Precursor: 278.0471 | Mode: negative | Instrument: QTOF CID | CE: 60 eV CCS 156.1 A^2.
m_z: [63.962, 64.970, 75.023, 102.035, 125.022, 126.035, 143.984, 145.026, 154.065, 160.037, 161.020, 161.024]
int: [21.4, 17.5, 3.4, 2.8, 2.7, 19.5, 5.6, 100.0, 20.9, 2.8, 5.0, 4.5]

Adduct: [M-H]-
Neutral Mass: 279.0541
Formula: C11H12F3NO2S
Smiles: O=S(=O)(NCC1CC1)c1ccc(C(F)(F)F)cc1
